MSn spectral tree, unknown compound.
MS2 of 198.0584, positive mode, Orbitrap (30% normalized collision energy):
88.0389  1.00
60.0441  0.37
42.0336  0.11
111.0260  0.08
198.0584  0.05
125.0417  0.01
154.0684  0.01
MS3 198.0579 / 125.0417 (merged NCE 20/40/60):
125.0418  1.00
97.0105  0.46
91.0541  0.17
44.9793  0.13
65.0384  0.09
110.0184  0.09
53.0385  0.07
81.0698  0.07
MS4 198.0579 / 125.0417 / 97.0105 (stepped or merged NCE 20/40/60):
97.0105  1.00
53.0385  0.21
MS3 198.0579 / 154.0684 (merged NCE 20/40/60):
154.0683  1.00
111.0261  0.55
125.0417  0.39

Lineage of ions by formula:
C9H12NO2S+, minus C2H3NO2 gives C7H9S+, minus C2H4 gives C5H5S+
C9H12NO2S+, minus CO2 gives C8H12NS+
adduct	[M+H]+
formula	C9H11NO2S
smiles	O=C(O)CN1CCc2sccc2C1
